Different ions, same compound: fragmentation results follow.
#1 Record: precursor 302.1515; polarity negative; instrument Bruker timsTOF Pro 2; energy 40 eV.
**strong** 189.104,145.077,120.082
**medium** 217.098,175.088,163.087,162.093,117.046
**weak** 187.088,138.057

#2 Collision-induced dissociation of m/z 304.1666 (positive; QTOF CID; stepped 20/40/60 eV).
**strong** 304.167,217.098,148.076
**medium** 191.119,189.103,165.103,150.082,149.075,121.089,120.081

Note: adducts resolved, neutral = 303.1588 from 302.1515 as [M-H]-, 303.1593 from 304.1666 as [M+H]+.
formula	C16H21N3O3
fragments	from the [M+H]+ precursor, 217.098 C12H13N2O2+, 165.103 C9H13N2O+, 148.076 C9H10NO+, 121.089 C8H11N+, 120.081 C8H10N+
smiles	CC(C)c1ccc(C(=O)NC2CC(=O)N(C(C)C)C2=O)cn1
